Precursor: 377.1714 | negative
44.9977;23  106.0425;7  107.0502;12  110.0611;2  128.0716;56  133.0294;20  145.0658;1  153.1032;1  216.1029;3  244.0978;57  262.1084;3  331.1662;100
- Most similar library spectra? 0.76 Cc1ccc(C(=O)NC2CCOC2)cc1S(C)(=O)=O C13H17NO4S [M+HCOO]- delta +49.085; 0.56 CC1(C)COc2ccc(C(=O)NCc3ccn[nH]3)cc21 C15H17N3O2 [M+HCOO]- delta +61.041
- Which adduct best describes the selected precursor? [M+HCOO]-
- What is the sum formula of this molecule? C18H24N2O4
- Major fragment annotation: 331.1662 C18H23N2O4-; 244.0978 C14H14NO3-; 133.0294 C8H5O2-; 128.0716 C6H10NO2-; 107.0502 C7H7O-
- Proposed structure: O=C(Cc1cccc(O)c1)N1CCC(C(=O)N2CCOCC2)CC1
- Instrument: Orbitrap ID-X, MSn scans merged into one pseudo-MS2
- Energy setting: NCE 15/20/40/60 merged
